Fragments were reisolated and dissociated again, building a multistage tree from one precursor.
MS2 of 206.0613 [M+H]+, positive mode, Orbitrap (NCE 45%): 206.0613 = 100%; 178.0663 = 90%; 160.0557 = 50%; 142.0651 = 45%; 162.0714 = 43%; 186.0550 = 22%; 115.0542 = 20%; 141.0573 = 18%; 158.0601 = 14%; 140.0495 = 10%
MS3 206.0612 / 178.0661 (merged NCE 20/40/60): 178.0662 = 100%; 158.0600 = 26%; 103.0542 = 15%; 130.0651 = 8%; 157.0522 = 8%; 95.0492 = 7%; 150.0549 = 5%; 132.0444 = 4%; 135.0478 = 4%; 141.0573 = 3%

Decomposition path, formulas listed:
C11H9FNO2+, minus CO gives C10H9FNO+
FORMULA: C11H8FNO2
SMILES: Cc1cc(F)c2ncc(C(=O)O)cc2c1
